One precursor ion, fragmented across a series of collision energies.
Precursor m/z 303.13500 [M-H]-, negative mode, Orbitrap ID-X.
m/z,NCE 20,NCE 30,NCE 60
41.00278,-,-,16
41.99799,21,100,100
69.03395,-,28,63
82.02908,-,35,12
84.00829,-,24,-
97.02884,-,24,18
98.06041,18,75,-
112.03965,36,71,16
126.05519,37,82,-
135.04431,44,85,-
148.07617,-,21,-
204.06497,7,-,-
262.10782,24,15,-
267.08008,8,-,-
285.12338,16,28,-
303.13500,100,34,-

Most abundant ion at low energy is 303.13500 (C16H19N2O4-); at high energy it is 41.99799 (CNO-).
Question: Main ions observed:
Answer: 285.12338 C16H17N2O3-, 262.10782 C14H16NO4-, 148.07617 C9H10NO-, 135.04431 C8H7O2-, 126.05519 C6H8NO2-, 112.03965 C5H6NO2-, 98.06041 C5H8NO-, 97.02884 C5H5O2-
Question: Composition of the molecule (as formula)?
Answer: C16H20N2O4
Question: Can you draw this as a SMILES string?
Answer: Cc1noc(C)c1CC(=O)NCC1(O)CCCc2occc21
